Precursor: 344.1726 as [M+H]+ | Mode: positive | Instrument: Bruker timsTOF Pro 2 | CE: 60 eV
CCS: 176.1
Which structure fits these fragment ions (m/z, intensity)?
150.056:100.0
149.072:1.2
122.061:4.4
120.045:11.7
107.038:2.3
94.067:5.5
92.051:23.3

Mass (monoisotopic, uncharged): 343.1644. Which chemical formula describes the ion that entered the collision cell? C17H22N5O3+. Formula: C17H21N5O3. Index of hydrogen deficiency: 10. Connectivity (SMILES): COc1ccnc(N2CCN(C(=O)c3ccc(C)n(C)c3=O)CC2)n1.
